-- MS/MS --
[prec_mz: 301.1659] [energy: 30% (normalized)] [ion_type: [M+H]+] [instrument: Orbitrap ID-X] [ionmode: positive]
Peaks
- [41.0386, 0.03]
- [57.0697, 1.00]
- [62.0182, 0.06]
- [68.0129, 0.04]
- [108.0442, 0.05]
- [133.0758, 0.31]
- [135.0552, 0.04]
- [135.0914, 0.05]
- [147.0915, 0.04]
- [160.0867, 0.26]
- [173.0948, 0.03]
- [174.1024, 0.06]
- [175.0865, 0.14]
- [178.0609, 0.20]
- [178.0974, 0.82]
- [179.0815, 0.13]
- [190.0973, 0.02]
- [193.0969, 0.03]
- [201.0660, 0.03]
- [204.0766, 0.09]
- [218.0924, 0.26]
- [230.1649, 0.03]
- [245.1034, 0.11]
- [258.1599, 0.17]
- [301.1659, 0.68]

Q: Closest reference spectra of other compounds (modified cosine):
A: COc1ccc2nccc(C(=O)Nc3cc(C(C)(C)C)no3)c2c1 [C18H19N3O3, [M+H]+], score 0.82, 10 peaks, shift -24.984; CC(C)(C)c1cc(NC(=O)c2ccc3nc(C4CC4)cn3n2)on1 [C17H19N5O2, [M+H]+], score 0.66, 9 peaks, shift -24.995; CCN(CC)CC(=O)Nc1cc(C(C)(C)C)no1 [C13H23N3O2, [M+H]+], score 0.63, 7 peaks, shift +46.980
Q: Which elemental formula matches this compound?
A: C16H20N4O2
Q: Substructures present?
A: amide; pyrimidine
Q: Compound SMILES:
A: Cc1cc(C(=O)Nc2cc(C(C)(C)C)no2)nc(C2CC2)n1
Q: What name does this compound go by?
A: N-(3-Tert-butyl-1,2-oxazol-5-yl)-2-cyclopropyl-6-methylpyrimidine-4-carboxamide
